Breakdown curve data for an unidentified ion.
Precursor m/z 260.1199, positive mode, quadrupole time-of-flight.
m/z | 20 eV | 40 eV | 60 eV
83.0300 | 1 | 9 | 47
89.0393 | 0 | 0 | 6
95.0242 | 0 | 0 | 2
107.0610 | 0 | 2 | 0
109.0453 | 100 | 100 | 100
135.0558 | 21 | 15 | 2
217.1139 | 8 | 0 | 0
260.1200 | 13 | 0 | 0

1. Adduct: [M+H]+
2. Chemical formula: C14H14FN3O
3. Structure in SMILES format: O=C(NCc1ccc(F)cc1)c1cn(C2CC2)cn1
